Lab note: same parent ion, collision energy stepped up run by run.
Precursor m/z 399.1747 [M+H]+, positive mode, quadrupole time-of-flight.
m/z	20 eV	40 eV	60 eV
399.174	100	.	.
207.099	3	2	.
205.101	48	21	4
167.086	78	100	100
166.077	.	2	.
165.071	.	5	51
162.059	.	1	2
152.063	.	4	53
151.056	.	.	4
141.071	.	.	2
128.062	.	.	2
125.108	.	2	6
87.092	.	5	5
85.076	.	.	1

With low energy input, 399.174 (C22H27N2O3S+) is the prominent product ion; with high energy input, 167.086 (C13H11+) is.
{"fragments": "167.086 C13H11+; 165.071 C13H9+", "formula": "C22H26N2O3S", "smiles": "O=C(C(c1ccccc1)c1ccccc1)N1CCN(C2CCS(=O)(=O)C2)CC1"}
